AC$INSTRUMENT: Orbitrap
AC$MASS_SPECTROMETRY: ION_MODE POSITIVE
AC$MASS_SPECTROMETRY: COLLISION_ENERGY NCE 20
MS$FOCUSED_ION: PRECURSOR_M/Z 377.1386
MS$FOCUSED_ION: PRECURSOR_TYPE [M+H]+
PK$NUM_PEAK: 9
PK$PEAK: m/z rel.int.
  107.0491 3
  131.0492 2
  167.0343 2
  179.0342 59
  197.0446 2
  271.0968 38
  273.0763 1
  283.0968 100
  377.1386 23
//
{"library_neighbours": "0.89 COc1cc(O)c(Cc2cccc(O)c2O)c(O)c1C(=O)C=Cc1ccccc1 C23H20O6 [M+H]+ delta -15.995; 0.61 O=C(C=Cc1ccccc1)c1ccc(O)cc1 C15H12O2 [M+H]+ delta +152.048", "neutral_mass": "376.1311", "formula": "C23H20O5", "precursor_ion": "C23H21O5+", "fragments": "283.0968 C17H15O4+, 271.0968 C16H15O4+, 179.0342 C9H7O4+", "diagnostic_ions": "107.0491 = hydroxybenzyl", "class": "Phenylpropanoids and polyketides > Diarylheptanoids > Linear diarylheptanoids", "smiles": "COc1cc(O)c(Cc2ccccc2O)c(O)c1C(=O)C=Cc1ccccc1"}
